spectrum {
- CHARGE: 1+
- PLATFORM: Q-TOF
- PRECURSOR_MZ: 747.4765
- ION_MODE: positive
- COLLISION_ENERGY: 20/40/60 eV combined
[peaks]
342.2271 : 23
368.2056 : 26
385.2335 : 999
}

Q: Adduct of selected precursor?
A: [2M+Na]+
Q: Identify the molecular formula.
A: C18H30N6O2
Q: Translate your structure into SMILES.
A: CCCC(NC(N)=O)C(=O)N1CCCC(c2nnc3n2CCCCC3)C1
